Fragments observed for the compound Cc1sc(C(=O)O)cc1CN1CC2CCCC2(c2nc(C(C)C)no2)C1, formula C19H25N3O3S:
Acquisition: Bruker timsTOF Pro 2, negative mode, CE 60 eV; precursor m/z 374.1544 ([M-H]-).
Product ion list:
**tall (above 30% of base peak)** 135.0561 [C7H7N2O-]; 176.0827 [C9H10N3O-]; 178.0980 [C9H12N3O-]
**medium (5-30%)** 136.0758 [C8H10NO-]; 179.1190 [C10H15N2O-]; 288.1193
**short (below 5%)** 83.0617 [C4H7N2-]; 109.0646; 177.1022 [C10H13N2O-]; 190.0995; 220.1464
CCS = 207.4
